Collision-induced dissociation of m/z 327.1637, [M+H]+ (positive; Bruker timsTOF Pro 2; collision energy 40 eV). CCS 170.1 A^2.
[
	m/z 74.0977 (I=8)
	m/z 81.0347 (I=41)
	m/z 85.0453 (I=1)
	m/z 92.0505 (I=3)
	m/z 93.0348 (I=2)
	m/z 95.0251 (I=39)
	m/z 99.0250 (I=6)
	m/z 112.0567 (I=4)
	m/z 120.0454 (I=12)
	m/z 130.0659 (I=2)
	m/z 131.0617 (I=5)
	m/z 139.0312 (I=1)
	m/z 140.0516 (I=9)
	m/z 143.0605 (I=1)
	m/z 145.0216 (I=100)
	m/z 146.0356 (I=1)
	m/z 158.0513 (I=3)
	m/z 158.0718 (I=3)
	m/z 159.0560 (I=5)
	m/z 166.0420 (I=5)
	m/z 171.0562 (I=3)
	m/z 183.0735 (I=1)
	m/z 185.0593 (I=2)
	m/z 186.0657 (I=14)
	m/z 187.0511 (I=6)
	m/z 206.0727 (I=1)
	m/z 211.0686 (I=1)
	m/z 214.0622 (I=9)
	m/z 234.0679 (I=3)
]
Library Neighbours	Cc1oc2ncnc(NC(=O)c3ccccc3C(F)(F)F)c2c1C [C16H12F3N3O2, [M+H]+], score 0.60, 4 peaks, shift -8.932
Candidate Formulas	C14H27FO5S (+0.3 ppm), C15H20F2N4O2 (+3.0 ppm), C15H29ClFO2P (-4.1 ppm), C14H28ClFN2OS (-9.4 ppm); 37 CHNOPSFCl formulas within 10 ppm
Formula	C15H20F2N4O2
Precursor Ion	C15H21F2N4O2+
Groups	amide, tertiary amine, furan, pyrazole
Smiles	CCN(CC)C(CNC(=O)c1ccnn1C(F)F)c1ccco1
